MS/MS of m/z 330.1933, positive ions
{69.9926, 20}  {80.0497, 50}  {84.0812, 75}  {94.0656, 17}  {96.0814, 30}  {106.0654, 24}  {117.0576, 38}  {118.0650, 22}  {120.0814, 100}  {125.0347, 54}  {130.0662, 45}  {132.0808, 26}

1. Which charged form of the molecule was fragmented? [M+H]+
2. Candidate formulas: C17H23N5O2 (+2.6 ppm), C16H28ClN3O2 (-3.0 ppm), C9H27N7O4S (+4.6 ppm), C22H23N3 (-9.6 ppm); 26 CHNOPSFCl formulas within 10 ppm
3. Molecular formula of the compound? C17H23N5O2
4. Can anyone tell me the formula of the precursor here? C17H24N5O2+
5. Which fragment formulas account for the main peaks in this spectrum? 130.0662 C9H8N+, 125.0347 C5H5N2O2+, 120.0814 C8H10N+, 84.0812 C5H10N+, 80.0497 C5H6N+
6. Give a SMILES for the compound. Cc1cc(NC(=O)N(C)CC2CCN(C)C2c2cccnc2)no1
7. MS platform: Bruker timsTOF Pro 2
8. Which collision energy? 60 eV
9. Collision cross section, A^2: 178.1
